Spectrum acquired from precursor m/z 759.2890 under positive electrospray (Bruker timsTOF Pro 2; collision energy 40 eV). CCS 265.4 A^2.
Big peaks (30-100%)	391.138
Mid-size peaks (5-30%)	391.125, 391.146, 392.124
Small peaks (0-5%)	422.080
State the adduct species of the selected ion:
[2M+Na]+
Exact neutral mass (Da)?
368.1485
Elemental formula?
C19H20N4O4
How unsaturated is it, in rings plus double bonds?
12
